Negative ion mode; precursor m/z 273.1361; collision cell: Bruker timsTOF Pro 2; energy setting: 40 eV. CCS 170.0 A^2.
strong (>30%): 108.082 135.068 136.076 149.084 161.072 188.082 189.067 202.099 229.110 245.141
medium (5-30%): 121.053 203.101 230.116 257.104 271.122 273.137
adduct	[M-H]-
neutral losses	CO (carbon monoxide) to 245.141
formula	C14H18N4O2
smiles	c1(C(C)C)cc(C(=O)N(C)c2cnn(C)c2)cc(O)n1
